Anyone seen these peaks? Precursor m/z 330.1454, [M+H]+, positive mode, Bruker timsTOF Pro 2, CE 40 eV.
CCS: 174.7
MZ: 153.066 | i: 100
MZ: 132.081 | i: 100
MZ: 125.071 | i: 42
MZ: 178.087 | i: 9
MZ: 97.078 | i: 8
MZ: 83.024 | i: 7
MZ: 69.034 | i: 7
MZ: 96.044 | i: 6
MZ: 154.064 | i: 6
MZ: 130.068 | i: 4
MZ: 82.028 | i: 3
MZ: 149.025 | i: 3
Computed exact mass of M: 329.1376. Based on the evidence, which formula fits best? C17H19N3O4. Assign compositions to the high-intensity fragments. 178.087 C10H12NO2+; 153.066 C7H9N2O2+; 132.081 C9H10N+; 125.071 C6H9N2O+; 97.078 C5H9N2+; 96.044 C5H6NO+; 83.024 C3H3N2O+; 69.034 C4H5O+. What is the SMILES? Cc1noc(CCCC(=O)N2Cc3ccccc3CC2C(=O)O)n1.
